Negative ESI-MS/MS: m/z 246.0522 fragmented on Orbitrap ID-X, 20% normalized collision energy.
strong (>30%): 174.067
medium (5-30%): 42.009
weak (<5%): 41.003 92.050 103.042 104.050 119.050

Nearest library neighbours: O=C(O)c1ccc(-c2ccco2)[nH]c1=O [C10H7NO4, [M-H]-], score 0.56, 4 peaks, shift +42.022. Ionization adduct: [M-H]-. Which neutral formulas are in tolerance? C11H9N3O4 (+0.7 ppm), C9H11F2N3OS (+1.6 ppm), C6H12F3N3O2S (-3.1 ppm); 10 CHNOPSFCl formulas within 5 ppm. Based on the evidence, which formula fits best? C11H9N3O4. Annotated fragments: 174.067 C9H8N3O-; 42.009 N3-; 41.003 C2HO-. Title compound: HIV-1 Integrase Inhibitor. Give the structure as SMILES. [N-]=[N+]=NCc1cccc(C(O)=CC(=O)C(=O)O)c1.
